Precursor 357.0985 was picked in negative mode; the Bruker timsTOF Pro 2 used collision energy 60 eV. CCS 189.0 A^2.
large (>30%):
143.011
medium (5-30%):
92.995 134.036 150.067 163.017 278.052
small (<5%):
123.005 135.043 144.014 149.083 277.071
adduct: [M-H]-
formula: C15H14F4N4O2
fragments: 163.017 C7H3F4-, 150.067 C7H8N3O-, 143.011 C7H2F3-
smiles: [nH]1nc(C(C)C)c(NC(=O)c2cc(C(F)(F)F)ccc2F)c1C(N)=O
